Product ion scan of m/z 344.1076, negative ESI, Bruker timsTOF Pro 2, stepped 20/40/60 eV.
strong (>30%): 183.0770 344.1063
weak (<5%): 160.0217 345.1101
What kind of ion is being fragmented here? [M-H]-
Which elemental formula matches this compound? C17H19N3O3S
Connectivity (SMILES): NC(=O)C1(CNC(=O)c2cnc(-c3ccccc3)s2)CCOCC1
